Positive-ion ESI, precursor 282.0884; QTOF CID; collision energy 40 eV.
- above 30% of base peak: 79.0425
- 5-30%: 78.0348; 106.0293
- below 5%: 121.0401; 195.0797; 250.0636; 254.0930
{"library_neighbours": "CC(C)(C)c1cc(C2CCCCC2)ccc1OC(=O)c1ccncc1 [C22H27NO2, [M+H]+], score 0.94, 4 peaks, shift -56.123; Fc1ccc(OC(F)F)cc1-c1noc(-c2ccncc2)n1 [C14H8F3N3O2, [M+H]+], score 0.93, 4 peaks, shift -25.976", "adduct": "[M+H]+", "candidate_formulas": "C9H17Cl2N5O (+0.4 ppm), C15H11N3O3 (+3.9 ppm), C12H15ClF3NO (+6.0 ppm), C9H12N7O2P (+7.5 ppm); 33 CHNOPSFCl formulas within 10 ppm", "formula": "C15H11N3O3", "fragments": "79.0425 C5H5N+, 78.0348 C5H4N+", "rdbe": "12", "smiles": "COC(=O)c1cccc(-c2noc(-c3ccncc3)n2)c1"}
